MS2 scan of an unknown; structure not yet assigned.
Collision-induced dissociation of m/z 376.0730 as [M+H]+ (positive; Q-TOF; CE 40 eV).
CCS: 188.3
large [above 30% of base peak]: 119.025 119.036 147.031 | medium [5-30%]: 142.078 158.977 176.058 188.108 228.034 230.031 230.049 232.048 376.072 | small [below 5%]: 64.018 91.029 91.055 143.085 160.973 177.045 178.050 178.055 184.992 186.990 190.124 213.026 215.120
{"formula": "C17H15Cl2N5O", "smiles": "c1cc(Cl)c(C2CCN(C(=O)c3ccc4[nH]nnc4n3)CC2)c(Cl)c1"}
